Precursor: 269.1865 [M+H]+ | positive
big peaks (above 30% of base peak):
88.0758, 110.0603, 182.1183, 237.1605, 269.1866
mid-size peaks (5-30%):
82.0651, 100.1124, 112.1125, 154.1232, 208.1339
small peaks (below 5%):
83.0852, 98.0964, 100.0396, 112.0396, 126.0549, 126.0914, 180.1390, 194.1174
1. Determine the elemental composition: C14H24N2O3
2. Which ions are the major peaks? 237.1605 C13H21N2O2+, 182.1183 C10H16NO2+, 110.0603 C6H8NO+, 88.0758 C4H10NO+, 82.0651 C5H8N+
3. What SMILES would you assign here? COCCN1CC(C(=O)N2CCCC(C)C2)CC1=O
4. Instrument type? Bruker timsTOF Pro 2
5. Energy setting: stepped 20/40/60 eV
6. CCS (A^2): 163.1
